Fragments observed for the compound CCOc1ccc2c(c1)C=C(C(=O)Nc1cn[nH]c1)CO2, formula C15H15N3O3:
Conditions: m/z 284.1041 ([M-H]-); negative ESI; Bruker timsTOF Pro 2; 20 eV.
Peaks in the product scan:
284.1048|0.69 C15H14N3O3-
257.0936|0.06 C14H13N2O3-
255.0647|1.00 C13H9N3O3-
254.0579|0.11 C13H8N3O3-
230.0811|0.07
228.0540|0.05
201.0431|0.05 C11H7NO3-
175.0768|0.58 C11H11O2-
146.0375|0.56 C7H4N3O-
145.0273|0.02
108.0208|0.65 C4H2N3O-
CCS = 173.2
